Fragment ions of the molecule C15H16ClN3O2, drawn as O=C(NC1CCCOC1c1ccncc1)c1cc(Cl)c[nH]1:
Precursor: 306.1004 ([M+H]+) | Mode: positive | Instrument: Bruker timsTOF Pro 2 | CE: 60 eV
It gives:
79.0418   3 [C5H5N+]
80.0494   7 [C5H6N+]
106.0652   27 [C7H8N+]
134.0606   100 [C8H8NO+]
162.0919   4 [C10H12NO+]
CCS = 173.4
